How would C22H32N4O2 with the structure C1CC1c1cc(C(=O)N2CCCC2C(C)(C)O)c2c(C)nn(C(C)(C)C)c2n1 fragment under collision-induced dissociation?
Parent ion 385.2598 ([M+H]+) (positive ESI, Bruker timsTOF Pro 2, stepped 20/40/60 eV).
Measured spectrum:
High, > 30 %: 329.199
Mid, 5–30 %: 172.088	173.095	200.083	367.250	385.260
Low, ≤ 5 %: 256.146	271.157	283.193	311.188
Ion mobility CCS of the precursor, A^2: 201.1
